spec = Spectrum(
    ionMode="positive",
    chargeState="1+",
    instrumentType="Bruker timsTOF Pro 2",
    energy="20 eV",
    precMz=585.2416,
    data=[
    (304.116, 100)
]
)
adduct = [2M+Na]+
formula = C14H19NO5
